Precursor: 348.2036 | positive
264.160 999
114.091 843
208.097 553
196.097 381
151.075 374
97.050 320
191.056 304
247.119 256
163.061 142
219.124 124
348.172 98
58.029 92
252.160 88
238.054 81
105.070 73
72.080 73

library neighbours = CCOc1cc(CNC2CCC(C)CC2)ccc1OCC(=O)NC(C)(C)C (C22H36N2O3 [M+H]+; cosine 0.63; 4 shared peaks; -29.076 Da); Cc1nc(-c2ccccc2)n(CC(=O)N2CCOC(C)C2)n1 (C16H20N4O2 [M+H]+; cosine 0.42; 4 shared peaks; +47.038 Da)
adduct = [M+H]+
neutral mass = 347.1957
formula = C17H25N5O3
groups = amide, benzene ring
smiles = CCOc1cc(CNc2ncn[nH]2)ccc1OCC(=O)NC(C)(C)C
instrument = Orbitrap ID-X
collision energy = NCE 30%
